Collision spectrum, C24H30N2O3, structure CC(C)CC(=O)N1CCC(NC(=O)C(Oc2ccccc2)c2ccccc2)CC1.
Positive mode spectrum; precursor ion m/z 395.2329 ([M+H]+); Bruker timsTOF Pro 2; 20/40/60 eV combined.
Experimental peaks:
-----
80.050:2.2 "C5H6N+"
82.066:43.7 "C5H8N+"
84.081:27.9 "C5H10N+"
91.055:17.2 "C7H7+"
106.065:2.4 "C7H8N+"
111.092:7.6 "C6H11N2+"
118.042:2.2 "C8H6O+"
134.097:7.2 "C9H12N+"
139.087:2.1 "C7H11N2O+"
146.097:22.1 "C10H12N+"
166.124:13.3 "C10H16NO+"
168.139:24.0 "C10H18NO+"
183.081:7.3 "C13H11O+"
185.166:13.8 "C10H21N2O+"
189.140:4.5 "C12H17N2+"
217.135:100.0 "C13H17N2O+"
273.197:14.9 "C17H25N2O+"
301.192:25.2 "C18H25N2O2+"
311.177:7.1 "C19H23N2O2+"
395.235:17.7 "C24H31N2O3+"
-----
CCS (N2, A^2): 198.6
